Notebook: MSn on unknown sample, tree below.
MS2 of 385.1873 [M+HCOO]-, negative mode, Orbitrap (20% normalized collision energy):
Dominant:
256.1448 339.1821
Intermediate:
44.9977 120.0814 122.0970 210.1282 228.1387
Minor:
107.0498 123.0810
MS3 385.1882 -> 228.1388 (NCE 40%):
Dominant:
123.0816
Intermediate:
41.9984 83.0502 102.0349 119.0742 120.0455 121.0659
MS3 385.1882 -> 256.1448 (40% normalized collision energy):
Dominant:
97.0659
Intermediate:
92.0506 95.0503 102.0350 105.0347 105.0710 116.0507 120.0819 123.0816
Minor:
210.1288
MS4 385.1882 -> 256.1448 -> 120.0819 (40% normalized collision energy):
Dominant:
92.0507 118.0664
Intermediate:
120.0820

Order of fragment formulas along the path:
C20H25N4O4- -(C5H7NO3)-> C15H18N3O- -(C7H8N2O)-> C8H10N-
{"formula": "C19H24N4O2", "smiles": "O=C(NC1CC1)C(c1ccccc1)n1cc(C2(O)CCCCC2)nn1"}
